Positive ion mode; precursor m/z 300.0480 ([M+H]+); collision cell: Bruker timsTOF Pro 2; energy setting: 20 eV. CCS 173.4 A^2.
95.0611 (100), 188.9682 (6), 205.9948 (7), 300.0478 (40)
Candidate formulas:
C8H14NO9P (+0.4 ppm), C10H13Cl2F2N3O (+1.2 ppm), C7H14Cl2F3N3O2 (-2.7 ppm), C11H13N3O3S2 (+3.0 ppm), C16H7F2NO3 (+4.4 ppm); 56 CHNOPSFCl formulas within 10 ppm
Give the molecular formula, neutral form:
C11H13N3O3S2
Label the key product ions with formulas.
205.9948 C6H8NO3S2+; 188.9682 C6H5O3S2+; 95.0611 C5H7N2+
Compound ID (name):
N-[(1R)-1-(1H-imidazol-2-yl)ethyl]-5-methanesulfonylthiophene-2-carboxamide
Compound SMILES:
CC(NC(=O)c1ccc(S(C)(=O)=O)s1)c1ncc[nH]1
